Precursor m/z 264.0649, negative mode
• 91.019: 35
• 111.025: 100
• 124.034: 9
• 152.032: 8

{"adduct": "[M-H]-", "neutral_mass": "265.0726", "formula": "C11H11F4NO2", "smiles": "CC(Oc1ccc(F)cc1)C(=O)NCC(F)(F)F", "instrument": "Bruker timsTOF Pro 2", "collision_energy": "60 eV", "ccs": "161.4"}
